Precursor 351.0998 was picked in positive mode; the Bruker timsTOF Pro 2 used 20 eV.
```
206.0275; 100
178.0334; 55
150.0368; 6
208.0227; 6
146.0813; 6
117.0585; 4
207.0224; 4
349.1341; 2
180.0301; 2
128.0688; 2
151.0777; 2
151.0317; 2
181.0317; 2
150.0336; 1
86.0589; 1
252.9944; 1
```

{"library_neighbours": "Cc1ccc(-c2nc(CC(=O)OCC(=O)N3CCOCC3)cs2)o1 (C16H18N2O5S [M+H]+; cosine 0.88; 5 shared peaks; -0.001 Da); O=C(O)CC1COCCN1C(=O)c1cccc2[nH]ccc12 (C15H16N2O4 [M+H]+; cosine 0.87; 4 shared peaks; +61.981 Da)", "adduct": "[M+H]+", "candidate_formulas": "C19H14F4O2 (-1.3 ppm), C16H18N2O5S (-3.2 ppm), C10H24Cl2N4O3S (-6.0 ppm), C19H17F3OS (-7.7 ppm); 110 CHNOPSFCl formulas within 10 ppm", "formula": "C16H18N2O5S", "precursor_ion": "C16H19N2O5S+", "rdbe": "9", "groups": "carboxylic acid; amide; lactam; thioether; benzene ring; morpholine", "smiles": "O=C(O)CC1CN(C(=O)CN2C(=O)CSc3ccccc32)CCO1"}
